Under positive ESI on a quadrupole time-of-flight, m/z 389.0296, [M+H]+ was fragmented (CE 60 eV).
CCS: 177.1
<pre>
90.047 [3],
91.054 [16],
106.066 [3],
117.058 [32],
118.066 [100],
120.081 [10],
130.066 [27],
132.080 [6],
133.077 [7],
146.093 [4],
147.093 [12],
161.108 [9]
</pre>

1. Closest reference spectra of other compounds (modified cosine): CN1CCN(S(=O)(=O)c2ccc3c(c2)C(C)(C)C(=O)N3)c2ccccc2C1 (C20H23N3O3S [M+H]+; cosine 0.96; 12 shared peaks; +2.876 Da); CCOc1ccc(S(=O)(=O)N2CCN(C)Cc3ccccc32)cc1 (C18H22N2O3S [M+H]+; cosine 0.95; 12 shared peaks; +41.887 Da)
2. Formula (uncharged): C16H15Cl2FN2O2S
3. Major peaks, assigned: 132.080 C9H10N+; 120.081 C8H10N+; 91.054 C7H7+
4. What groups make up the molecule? tertiary amine, aniline nitrogen, sulfonamide, benzene ring, aryl fluoride, aryl chloride
5. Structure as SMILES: CN1CCN(S(=O)(=O)c2ccc(Cl)c(F)c2Cl)c2ccccc2C1
